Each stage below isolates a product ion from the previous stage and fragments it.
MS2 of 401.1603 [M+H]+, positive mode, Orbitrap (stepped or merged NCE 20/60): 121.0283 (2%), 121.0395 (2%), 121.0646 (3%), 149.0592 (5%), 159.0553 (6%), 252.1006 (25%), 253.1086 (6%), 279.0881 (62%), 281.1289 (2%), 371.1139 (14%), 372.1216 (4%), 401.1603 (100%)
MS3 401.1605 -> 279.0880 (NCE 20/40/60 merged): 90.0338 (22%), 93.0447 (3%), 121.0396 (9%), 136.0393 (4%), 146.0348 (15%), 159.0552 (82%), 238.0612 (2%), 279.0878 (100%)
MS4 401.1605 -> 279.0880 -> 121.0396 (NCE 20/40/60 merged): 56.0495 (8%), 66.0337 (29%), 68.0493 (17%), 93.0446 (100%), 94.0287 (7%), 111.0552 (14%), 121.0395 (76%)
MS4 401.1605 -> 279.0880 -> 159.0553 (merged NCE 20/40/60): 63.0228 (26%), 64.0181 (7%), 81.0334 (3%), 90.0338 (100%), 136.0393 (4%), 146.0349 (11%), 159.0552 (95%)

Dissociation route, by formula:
C23H21N4O3+ -(C8H10O)-> C15H11N4O2+
{"formula": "C23H20N4O3", "smiles": "Cc1nc2ncccc2c(=O)n1-c1ccc(NC(=O)c2ccccc2OCC)cc1"}
